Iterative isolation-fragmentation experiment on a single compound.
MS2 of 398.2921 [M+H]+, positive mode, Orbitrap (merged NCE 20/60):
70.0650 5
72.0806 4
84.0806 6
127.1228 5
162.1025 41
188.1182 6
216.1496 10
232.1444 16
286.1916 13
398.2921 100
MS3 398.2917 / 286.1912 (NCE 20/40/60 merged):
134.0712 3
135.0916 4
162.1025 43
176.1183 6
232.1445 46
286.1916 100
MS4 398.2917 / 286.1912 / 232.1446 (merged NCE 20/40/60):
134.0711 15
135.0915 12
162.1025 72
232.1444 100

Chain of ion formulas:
C23H36N5O+, minus C6H12N2 gives C17H24N3O+, minus C4H6 gives C13H18N3O+
formula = C23H35N5O
smiles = CCN1CCN(CC#CCOC2CCN(c3ncnc4c3CCCC4)CC2)CC1
